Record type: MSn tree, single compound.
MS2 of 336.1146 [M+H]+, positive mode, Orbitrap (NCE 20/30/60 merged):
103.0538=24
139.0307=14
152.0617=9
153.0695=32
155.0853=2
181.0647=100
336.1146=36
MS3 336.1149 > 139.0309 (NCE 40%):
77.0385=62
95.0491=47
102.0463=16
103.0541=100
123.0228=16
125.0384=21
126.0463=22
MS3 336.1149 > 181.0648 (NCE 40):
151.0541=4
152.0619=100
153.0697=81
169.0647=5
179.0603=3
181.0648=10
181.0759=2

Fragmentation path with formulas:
C21H19ClNO+ -(C13H11NO)-> C8H8Cl+
C21H19ClNO+ -(C8H10ClN)-> C13H9O+
Formula	C21H18ClNO
Smiles	O=C(NCCc1cccc(Cl)c1)c1ccc(-c2ccccc2)cc1
Name	N-[2-(3-chlorophenyl)ethyl]biphenyl-4-carboxamide
